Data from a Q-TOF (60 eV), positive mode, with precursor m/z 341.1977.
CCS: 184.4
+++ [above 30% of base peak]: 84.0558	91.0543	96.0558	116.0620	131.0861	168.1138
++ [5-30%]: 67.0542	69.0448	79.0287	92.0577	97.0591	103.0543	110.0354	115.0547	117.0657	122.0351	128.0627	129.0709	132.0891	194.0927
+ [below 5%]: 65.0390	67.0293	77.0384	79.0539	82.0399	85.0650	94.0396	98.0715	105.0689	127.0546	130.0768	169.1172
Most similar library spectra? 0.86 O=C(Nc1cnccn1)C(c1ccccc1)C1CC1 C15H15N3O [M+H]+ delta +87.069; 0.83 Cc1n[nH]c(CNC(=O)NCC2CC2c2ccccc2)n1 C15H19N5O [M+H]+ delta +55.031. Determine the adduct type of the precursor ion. [M+H]+. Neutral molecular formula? C19H24N4O2. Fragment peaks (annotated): 131.0861 C10H11+, 96.0558 C4H6N3+, 91.0543 C7H7+. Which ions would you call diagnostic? 91.0543 = benzyl/tropylium. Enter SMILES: O=C(NCc1ccc(C2CC2)cc1)Nc1ccnn1CC1CCOC1. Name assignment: 1-[(4-cyclopropylphenyl)methyl]-3-{1-[(oxolan-3-yl)methyl]-1H-pyrazol-5-yl}urea.
